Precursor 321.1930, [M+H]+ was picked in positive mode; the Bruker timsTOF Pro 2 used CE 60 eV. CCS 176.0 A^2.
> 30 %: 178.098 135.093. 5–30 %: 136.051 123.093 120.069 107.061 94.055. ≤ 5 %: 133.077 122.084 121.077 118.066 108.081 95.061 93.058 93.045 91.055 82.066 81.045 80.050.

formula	C16H24N4O3
rdbe	7
groups	urea, morpholine, imidazole
smiles	O=C(NCc1cnc2n1CCCC2)N1CCOC2(CCOC2)C1
